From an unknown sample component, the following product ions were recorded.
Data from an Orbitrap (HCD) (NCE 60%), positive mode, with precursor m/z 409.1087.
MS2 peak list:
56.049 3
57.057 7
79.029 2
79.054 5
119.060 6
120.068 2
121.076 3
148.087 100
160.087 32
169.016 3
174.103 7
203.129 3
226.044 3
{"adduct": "[M+H]+", "neutral_mass": "408.1023", "formula": "C18H21ClN4O3S", "rdbe": "10", "groups": "methoxy; aniline nitrogen; sulfonamide; benzene ring; aryl chloride", "smiles": "c1cc(OC)c(Cl)cc1S(=O)(=O)N(C)C1CN(c2ccc(C3CC3)nn2)C1"}
